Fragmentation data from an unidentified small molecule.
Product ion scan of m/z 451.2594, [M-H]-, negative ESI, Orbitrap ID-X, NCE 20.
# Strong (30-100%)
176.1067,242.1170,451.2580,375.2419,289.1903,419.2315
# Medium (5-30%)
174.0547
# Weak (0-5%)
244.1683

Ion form [M-H]-; neutral M computed as 451.2594 + 1.0073 = 452.2667.
Accurate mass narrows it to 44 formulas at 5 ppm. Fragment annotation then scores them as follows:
C22H37ClN6O2 +0.1 ppm, 100%
C21H37N6O3P +0.4 ppm, 89%
C20H33FN8O3 +1.6 ppm, 89%
C27H36N2O4 -1.8 ppm, 99%
Tie-break: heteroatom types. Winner C27H36N2O4 (-1.8 ppm, RDBE 11); runner-up C22H37ClN6O2 needs more element kinds.
MS2 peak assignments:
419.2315 C26H31N2O3-, loss of methanol (CH4O)
375.2419 C25H31N2O-, loss of C2H4O3
289.1903 C17H25N2O2-, loss of C10H10O2
242.1170 C15H16NO2-, loss of C12H19NO2
176.1067 C11H14NO-, loss of C16H21NO3
174.0547 C10H8NO2-, loss of C17H27NO2
Best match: COC(=O)C(Cc1ccccc1)NC(=O)C(CC(C)C)NC(=O)c1ccc(C(C)(C)C)cc1 [C27H36N2O4]
